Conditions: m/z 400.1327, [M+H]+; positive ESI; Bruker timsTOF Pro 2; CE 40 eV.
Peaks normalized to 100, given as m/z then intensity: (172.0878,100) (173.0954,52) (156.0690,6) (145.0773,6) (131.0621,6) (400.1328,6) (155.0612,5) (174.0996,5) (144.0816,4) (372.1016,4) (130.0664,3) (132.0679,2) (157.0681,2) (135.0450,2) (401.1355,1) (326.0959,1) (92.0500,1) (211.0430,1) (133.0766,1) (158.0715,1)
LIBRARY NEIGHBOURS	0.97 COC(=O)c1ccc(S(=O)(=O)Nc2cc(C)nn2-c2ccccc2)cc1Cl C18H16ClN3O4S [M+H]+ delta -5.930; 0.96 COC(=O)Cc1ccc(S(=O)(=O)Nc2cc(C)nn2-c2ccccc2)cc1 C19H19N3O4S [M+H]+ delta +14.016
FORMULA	C20H21N3O4S
FRAGMENTS	372.1016 C18H18N3O4S+; 172.0878 C10H10N3+; 155.0612 C10H7N2+; 145.0773 C9H9N2+
RDBE	12
SMILES	CCOC(=O)Cc1cccc(S(=O)(=O)Nc2cc(C)nn2-c2ccccc2)c1
